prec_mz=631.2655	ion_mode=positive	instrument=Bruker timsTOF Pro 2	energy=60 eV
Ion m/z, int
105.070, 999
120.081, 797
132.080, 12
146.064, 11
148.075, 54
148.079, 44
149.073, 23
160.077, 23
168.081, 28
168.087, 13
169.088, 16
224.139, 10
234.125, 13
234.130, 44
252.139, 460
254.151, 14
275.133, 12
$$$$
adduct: [2M+H]+
formula: C18H21NO2S
precursor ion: C36H43N2O4S2+
name: N-[3-(methanesulfinylmethyl)-2-methylphenyl]-2-(4-methylphenyl)acetamide
smiles: Cc1ccc(CC(=O)Nc2cccc(CS(C)=O)c2C)cc1
